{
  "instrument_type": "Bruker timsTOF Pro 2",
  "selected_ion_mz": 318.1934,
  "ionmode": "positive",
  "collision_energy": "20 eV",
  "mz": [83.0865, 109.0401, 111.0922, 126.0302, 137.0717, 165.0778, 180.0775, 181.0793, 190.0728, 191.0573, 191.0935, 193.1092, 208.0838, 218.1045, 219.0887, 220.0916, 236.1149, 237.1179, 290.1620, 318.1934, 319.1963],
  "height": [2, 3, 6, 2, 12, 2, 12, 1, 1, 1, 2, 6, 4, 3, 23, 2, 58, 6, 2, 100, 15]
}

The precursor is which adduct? [M+H]+. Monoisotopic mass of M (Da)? 317.1852. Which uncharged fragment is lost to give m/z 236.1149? C6H10. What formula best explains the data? C16H23N5O2. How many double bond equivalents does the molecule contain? 8. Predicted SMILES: CCn1nc(C)cc1-c1nc(CC(=O)NC2CCCCC2)no1.
